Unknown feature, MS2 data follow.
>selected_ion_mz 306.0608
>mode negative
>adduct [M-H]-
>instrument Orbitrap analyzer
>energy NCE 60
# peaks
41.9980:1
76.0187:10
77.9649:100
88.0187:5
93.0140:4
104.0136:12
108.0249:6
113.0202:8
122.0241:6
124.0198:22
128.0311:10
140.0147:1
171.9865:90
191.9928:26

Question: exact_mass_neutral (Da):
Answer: 307.0690
Question: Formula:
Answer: C12H15F2NO4S
Question: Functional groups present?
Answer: carboxylic acid; sulfonamide; benzene ring; aryl fluoride
Question: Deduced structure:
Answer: CCC(C)(CNS(=O)(=O)c1ccc(F)cc1F)C(=O)O
